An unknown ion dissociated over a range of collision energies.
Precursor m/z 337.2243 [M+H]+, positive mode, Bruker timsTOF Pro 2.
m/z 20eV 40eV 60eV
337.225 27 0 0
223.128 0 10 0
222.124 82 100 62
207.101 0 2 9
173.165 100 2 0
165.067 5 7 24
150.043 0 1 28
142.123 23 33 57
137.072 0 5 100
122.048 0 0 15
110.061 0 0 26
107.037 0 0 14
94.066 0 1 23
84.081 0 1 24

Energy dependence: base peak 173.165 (C9H21N2O+) at low CE -> 137.072 (C7H9N2O+) at high CE.
fragments	222.124 C11H16N3O2+, 173.165 C9H21N2O+, 165.067 C8H9N2O2+, 150.043 C7H6N2O2+, 142.123 C8H16NO+, 137.072 C7H9N2O+, 122.048 C6H6N2O+, 110.061 C6H8NO+
formula	C17H28N4O3
smiles	COc1ccc(NC(=O)N(C)CCN2CC(C)OC(C)C2)c(C)n1
